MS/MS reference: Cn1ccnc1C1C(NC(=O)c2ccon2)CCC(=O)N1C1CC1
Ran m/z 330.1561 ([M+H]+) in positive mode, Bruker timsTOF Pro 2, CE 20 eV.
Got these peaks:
INTENSE, > 30 %: m/z 273.0986 330.1566
MODERATE, 5–30 %: m/z 218.1293 204.0771 312.1456 245.1041
FAINT, ≤ 5 %: m/z 83.0609 176.0825 248.1035 95.0608
CCS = 175.1
